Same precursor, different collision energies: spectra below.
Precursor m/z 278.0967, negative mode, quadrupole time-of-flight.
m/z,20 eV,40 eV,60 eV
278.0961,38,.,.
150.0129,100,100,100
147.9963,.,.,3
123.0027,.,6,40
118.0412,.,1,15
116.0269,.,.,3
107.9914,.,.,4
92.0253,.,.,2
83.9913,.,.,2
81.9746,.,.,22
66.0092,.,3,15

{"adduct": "[M-H]-", "formula": "C13H17N3O2S", "name": "2-ethyl-2-[({thieno[3,2-d]pyrimidin-4-yl}amino)methyl]butanoic acid", "smiles": "CCC(CC)(CNc1ncnc2ccsc12)C(=O)O"}
